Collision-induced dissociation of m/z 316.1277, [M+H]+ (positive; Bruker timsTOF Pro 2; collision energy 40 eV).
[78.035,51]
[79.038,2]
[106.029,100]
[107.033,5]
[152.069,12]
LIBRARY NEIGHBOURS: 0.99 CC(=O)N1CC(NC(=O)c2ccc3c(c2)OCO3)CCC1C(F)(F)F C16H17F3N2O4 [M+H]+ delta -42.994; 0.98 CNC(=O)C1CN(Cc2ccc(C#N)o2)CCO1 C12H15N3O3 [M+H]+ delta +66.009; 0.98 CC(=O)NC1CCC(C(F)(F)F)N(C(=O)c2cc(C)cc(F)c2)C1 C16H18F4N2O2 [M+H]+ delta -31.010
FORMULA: C14H16F3N3O2
FRAGMENTS: 152.069 C6H9F3N+, 106.029 C6H4NO+
SMILES: CC(=O)NC1CCC(C(F)(F)F)N(C(=O)c2cccnc2)C1
NAME: N-[1-(pyridine-3-carbonyl)-6-(trifluoromethyl)piperidin-3-yl]acetamide
